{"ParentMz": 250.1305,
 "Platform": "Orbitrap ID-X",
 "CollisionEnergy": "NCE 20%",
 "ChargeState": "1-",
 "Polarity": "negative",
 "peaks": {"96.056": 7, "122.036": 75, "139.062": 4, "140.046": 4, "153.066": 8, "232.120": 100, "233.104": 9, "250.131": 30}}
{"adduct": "[M-H]-", "candidate_formulas": "C11H25NOS2 (+0.1 ppm), C6H18ClN9 (+1.6 ppm), C11H17N5O2 (-1.8 ppm), C10H21NO6 (+3.5 ppm)", "formula": "C11H17N5O2", "fragments": "233.104 C11H13N4O2-, 232.120 C11H14N5O-, 153.066 C7H9N2O2-, 122.036 C5H4N3O-, 96.056 C4H6N3-", "smiles": "Cc1nc(CC(=O)N2CCCCC2C(N)=O)n[nH]1"}
